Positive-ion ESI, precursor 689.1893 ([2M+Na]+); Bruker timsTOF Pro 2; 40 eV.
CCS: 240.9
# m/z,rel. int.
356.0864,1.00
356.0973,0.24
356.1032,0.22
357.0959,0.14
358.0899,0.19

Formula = C15H16ClN5O2
Rdbe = 10
